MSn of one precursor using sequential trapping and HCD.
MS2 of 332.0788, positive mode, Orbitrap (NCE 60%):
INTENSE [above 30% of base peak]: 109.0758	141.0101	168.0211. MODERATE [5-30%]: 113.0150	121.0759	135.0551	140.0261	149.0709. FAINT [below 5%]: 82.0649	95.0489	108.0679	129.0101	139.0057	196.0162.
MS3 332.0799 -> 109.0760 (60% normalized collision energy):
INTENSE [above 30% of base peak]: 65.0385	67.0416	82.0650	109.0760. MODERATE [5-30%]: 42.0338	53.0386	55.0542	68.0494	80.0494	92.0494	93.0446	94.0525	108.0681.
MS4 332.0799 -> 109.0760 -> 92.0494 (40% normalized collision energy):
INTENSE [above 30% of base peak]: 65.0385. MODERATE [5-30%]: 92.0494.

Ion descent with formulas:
C16H15ClN3O3+ -(C10H6ClNO3)-> C6H9N2+ -(H3N)-> C6H6N+
adduct: [M+H]+
formula: C16H14ClN3O3
smiles: Cc1ccncc1NC(=O)CN1C(=O)COc2ccc(Cl)cc21
